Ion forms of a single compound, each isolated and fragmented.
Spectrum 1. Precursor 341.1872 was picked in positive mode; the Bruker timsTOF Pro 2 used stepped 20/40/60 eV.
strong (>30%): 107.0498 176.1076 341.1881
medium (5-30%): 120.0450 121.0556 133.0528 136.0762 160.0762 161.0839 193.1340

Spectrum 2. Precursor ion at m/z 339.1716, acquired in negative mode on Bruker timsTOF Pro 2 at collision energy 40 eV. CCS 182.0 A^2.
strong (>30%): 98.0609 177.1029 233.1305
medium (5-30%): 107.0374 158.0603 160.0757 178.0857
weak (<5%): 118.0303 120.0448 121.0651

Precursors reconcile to 340.1799 from 341.1872 as [M+H]+; 340.1789 from 339.1716 as [M-H]-.
{"formula": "C20H24N2O3", "fragments": "from the [M-H]- precursor, 233.1305 C13H17N2O2-, 177.1029 C10H13N2O-, 158.0603 C10H8NO-, 107.0374 C6H5NO-, 98.0609 C5H8NO-", "smiles": "COc1ccccc1N1CCC(NC(=O)CCc2ccc(O)cc2)C1"}
